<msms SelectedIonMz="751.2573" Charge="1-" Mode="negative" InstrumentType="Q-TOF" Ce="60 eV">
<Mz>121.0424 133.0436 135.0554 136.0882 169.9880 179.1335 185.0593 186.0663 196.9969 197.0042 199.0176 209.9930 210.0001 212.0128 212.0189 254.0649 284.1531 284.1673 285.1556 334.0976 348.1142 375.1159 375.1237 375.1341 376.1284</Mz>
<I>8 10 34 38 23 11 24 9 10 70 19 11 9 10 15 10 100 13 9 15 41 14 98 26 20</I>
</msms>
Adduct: [2M-H]-
Formula: C16H20N6O3S
Fragments: 199.0176 C7H7N2O3S-; 136.0882 C7H10N3-; 135.0554 C7H7N2O-
Smiles: CCN1CCN(S(=O)(=O)c2cnc3onc(C)c3c2)CC1c1ncc[nH]1
